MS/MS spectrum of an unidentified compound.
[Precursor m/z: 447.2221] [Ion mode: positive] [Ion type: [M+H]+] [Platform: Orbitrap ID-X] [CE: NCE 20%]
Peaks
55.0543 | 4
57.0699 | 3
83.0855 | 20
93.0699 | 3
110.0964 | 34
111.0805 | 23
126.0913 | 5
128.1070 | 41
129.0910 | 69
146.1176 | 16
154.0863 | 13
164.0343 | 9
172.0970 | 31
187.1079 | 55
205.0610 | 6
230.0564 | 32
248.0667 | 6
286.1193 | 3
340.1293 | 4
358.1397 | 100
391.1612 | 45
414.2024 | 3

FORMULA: C22H30N4O6
GROUPS: amide; carbamate; benzene ring
SMILES: CC(C)(C)OC(=O)Nc1ccc(-c2cc(C(=O)NCCCCCCC(=O)NO)no2)cc1
